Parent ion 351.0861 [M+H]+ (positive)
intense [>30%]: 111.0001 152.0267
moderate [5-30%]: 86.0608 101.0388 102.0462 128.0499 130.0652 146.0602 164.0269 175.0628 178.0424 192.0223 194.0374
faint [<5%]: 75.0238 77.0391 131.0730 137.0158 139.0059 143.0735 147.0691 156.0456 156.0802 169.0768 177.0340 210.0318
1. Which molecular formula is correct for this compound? C15H15ClN4O4
2. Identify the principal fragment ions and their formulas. 111.0001 C6H4Cl+; 86.0608 C4H8NO+; 77.0391 C6H5+; 75.0238 C6H3+
3. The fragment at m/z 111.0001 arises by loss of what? C9H12N4O4
4. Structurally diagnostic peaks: 77.0391 = phenyl
5. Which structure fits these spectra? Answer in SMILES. N1(C(=O)c2nnn(-c3ccccc3Cl)c2C)CCOCC1C(=O)O
6. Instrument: Bruker timsTOF Pro 2
7. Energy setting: 60 eV
8. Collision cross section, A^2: 175.2
